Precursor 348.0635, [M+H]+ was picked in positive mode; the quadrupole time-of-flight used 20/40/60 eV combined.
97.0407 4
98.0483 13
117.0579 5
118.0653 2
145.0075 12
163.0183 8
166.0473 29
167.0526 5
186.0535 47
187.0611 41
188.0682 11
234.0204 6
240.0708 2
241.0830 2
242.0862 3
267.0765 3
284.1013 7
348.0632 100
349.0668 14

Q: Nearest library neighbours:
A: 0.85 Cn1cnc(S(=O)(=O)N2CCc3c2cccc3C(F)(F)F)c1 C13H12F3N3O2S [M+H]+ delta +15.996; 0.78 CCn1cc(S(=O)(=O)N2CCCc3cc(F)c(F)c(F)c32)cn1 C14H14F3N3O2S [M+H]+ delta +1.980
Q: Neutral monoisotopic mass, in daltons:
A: 347.0551
Q: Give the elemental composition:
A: C13H12F3N3O3S
Q: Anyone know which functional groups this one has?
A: aniline nitrogen; sulfonamide; benzene ring; trifluoromethyl
Q: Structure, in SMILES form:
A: Cc1onc(N)c1S(=O)(=O)N1CCc2c1cccc2C(F)(F)F
